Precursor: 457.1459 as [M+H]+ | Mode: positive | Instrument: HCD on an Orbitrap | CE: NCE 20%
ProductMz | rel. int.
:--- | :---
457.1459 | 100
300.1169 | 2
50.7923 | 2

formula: C23H25ClN4O2S
smiles: COc1ccc(NC(=O)CSC2=NC3(CCN(C)CC3)N=C2c2ccccc2)cc1Cl
